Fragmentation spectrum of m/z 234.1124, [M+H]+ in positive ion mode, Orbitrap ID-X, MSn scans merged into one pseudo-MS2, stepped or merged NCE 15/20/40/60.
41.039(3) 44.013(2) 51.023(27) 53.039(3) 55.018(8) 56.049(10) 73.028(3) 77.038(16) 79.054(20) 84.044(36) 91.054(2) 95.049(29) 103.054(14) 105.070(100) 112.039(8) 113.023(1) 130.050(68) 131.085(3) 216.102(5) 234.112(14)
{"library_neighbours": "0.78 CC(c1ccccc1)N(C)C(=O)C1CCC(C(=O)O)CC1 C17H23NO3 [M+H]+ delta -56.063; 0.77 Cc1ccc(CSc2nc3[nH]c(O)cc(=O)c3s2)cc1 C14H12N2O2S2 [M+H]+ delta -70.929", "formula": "C13H15NO3", "fragments": "130.050 C5H8NO3+; 105.070 C8H9+; 103.054 C8H7+; 95.049 C6H7O+; 84.044 C4H6NO+; 79.054 C6H7+; 77.038 C6H5+; 51.023 C4H3+", "rdbe": "7", "smiles": "CC(c1ccccc1)N1CC(C(=O)O)CC1=O"}
